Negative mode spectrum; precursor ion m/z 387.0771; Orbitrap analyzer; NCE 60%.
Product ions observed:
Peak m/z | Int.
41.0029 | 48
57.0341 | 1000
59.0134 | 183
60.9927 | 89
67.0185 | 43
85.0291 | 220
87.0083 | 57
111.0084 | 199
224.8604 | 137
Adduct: [M-H]-
Neutral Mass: 388.0844
Formula: C18H22Cl2O5
Groups: carboxylic acid, lactone, alcohol, benzene ring, aryl chloride
Smiles: O=C(O)CC1(O)CC(CCCCCCc2ccc(Cl)cc2Cl)OC1=O
